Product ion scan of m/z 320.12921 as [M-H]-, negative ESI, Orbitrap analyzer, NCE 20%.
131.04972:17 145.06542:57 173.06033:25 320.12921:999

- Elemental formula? C20H19NO3
- Assign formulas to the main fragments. 145.06542 C10H9O-
- Which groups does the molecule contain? lactam; ketone; benzene ring
- Candidate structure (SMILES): CC(=O)C1=C(O)C(=O)N(C(C)c2ccccc2)C1c1ccccc1
